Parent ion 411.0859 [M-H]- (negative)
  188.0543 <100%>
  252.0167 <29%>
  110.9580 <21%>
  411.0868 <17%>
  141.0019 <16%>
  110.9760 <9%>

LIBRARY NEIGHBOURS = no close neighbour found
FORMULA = C21H20N2O3S2
PRECURSOR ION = C21H19N2O3S2-
FRAGMENTS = 252.0167 C11H10NO2S2-; 188.0543 C11H10NS-; 141.0019 C6H5O2S-
SMILES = CN(c1ccsc1C(=O)Nc1ccc2c(c1)CCC2)S(=O)(=O)c1ccccc1
INSTRUMENT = Orbitrap ID-X
COLLISION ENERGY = NCE 20%
